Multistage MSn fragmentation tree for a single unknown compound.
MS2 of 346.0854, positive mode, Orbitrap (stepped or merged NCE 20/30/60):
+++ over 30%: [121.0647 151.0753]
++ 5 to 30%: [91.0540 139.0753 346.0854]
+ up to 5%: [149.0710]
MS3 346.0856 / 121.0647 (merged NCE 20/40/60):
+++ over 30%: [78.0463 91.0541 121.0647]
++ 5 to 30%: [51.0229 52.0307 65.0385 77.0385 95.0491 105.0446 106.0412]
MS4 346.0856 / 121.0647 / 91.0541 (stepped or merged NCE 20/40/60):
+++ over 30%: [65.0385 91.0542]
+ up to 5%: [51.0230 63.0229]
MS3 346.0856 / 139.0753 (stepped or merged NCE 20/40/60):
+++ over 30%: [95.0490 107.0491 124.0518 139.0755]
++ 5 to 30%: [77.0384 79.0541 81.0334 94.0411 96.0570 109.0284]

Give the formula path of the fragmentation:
C16H16N3O4S+, minus C8H7N3O3S gives C8H9O+, minus CH2O gives C7H7+
C16H16N3O4S+, minus C8H5N3O2S gives C8H11O2+
1. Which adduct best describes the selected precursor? [M+H]+
2. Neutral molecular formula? C16H15N3O4S
3. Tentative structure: COc1cc(OC)ccc1CNc1ncnc2c(C(=O)O)csc12
